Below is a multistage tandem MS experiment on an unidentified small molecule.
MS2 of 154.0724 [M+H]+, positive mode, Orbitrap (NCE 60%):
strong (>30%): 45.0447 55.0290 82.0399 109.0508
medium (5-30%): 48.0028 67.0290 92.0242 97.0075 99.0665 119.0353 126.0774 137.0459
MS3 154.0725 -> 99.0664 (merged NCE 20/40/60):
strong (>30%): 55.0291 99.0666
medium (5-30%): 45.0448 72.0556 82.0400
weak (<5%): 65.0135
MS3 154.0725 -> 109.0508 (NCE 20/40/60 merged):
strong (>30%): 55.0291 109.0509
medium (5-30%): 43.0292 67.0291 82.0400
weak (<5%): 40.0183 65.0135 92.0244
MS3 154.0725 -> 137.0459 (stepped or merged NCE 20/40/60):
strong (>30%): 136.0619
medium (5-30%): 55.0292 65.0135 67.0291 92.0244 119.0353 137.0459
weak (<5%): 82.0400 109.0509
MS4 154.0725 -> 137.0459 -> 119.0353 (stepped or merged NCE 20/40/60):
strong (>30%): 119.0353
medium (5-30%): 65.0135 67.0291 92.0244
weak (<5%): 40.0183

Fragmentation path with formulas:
C5H8N5O+ -(C2HNO)-> C3H7N4+
C5H8N5O+ -(CH3NO)-> C4H5N4+
C5H8N5O+ -(H3N)-> C5H5N4O+ -(H2O)-> C5H3N4+
formula: C5H7N5O
class: Pyrimidines and pyrimidine derivatives
smiles: Nc1ncnc(N)c1NC=O
name: FAPy-adenine
